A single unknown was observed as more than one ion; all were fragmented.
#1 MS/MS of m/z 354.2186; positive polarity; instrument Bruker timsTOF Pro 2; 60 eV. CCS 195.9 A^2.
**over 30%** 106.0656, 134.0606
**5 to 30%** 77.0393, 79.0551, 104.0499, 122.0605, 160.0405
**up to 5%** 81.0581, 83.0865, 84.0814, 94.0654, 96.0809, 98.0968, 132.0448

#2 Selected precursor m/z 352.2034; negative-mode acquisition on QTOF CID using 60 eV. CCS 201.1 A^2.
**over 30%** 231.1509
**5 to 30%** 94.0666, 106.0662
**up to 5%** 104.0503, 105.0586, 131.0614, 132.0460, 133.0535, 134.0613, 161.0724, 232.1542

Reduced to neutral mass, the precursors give 353.2113 from 354.2186 as [M+H]+, 353.2107 from 352.2034 as [M-H]-.
FORMULA	C21H27N3O2
FRAGMENTS	from the [M+H]+ precursor, 160.0405 C9H6NO2+; 134.0606 C8H8NO+; 106.0656 C7H8N+; 79.0551 C6H7+; 77.0393 C6H5+
SMILES	c1(C(=O)Nc2ccc(C(=O)N3CCCC(C)C3)cc2C)[nH]c(C)cc1C
